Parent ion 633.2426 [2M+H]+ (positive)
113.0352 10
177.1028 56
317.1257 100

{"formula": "C15H16N4O4", "smiles": "CN1CCc2ccc(NC(=O)CN3CC(=O)NC3=O)cc2C1=O", "name": "2-(2,4-dioxoimidazolidin-1-yl)-N-(2-methyl-1-oxo-1,2,3,4-tetrahydroisoquinolin-7-yl)acetamide", "instrument": "Bruker timsTOF Pro 2", "collision_energy": "20/40/60 eV combined", "ccs": "227.6"}
